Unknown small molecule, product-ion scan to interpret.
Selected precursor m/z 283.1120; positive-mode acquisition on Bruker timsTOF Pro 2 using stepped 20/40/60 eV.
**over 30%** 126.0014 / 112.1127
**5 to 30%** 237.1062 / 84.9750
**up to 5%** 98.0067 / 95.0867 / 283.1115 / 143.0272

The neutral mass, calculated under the [M+H]+ assumption, is 283.1120 - 1.0073 = 282.1047 Da.
31 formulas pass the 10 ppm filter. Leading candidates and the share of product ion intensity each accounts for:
C13H18N2O3S +3.2 ppm, 100%
C11H15FN6S -5.6 ppm, 94%
C7H19N6O2PS +6.9 ppm, 100%
C8H16F2N6OS -9.6 ppm, 100%
Equal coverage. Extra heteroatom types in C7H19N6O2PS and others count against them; C13H18N2O3S stands (+3.2 ppm, RDBE 6).
Fragment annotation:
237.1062 C12H17N2OS+, loss of formic acid (or H2O + CO) (CH2O2)
126.0014 C5H4NOS+, loss of C8H15NO2
112.1127 C7H14N+, loss of C6H5NO3S
98.0067 C4H4NS+, loss of C9H15NO3
Structural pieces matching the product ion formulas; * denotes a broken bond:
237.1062 *C1(NC(=O)c2csnc2C)CCCCCC1
126.0014 *C(=O)c1csnc1C
112.1127 *NC1(*)CCCCCC1
98.0067 *c1csnc1C
We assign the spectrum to 1-(3-methyl-1,2-thiazole-4-amido)cycloheptane-1-carboxylic acid, formula C13H18N2O3S, SMILES C1CCCC(NC(=O)c2csnc2C)(C(=O)O)CC1.
